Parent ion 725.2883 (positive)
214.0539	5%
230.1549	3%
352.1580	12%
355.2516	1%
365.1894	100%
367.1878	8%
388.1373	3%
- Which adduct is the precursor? [2M+Na]+
- What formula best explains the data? C18H25NO4S
- What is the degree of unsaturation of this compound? 7
- Best-matching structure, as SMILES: COc1ccc(S(=O)(=O)N2CC3(CCOCC3)C2C2CC2)c(C)c1
- Can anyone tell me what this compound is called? 1-cyclopropyl-2-(4-methoxy-2-methylbenzenesulfonyl)-7-oxa-2-azaspiro[3.5]nonane
- Instrument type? Bruker timsTOF Pro 2
- CE: 20 eV
- Collision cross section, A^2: 263.5
